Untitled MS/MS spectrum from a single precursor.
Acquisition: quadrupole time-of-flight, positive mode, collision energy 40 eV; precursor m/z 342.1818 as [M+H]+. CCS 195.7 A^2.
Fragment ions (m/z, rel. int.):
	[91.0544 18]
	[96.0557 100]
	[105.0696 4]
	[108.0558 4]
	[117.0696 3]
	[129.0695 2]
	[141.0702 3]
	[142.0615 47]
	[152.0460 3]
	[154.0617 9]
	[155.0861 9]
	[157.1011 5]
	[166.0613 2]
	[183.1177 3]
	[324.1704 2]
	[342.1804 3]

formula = C19H23N3O3
groups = carboxylic acid, amide, benzene ring, pyrazole
smiles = O=C(O)Cn1ccc(NC(=O)CC2CCC(c3ccccc3)CC2)n1
